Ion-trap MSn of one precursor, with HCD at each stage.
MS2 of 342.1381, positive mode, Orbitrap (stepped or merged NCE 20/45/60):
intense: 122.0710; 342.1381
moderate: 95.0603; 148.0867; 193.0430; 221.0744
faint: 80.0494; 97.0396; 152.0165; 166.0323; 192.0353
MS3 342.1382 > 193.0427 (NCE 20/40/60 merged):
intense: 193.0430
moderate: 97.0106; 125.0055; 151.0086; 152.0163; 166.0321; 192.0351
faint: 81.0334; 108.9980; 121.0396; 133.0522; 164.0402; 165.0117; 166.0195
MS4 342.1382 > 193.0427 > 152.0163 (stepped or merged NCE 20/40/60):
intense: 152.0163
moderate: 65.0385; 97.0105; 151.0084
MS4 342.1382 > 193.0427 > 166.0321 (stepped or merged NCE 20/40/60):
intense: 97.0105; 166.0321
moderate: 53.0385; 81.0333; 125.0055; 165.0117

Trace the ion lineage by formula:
C17H20N5OS+ -(C8H11N3)-> C9H9N2OS+ -(C2H3N)-> C7H6NOS+
C17H20N5OS+ -(C8H11N3)-> C9H9N2OS+ -(CHN)-> C8H8NOS+
Adduct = [M+H]+
Formula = C17H19N5OS
Smiles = c1(N2CCN(c3ncccn3)CC2)nc2ccc(OCC)cc2s1
